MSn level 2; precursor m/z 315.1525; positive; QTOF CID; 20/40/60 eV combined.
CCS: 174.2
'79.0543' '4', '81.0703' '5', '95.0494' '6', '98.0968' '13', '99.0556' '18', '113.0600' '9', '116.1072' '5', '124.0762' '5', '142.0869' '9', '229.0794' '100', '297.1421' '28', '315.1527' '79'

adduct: [M+H]+
formula: C15H20F2N2O3
smiles: CC(C)(O)C1CN(C(=O)NCCOc2ccc(F)cc2F)C1
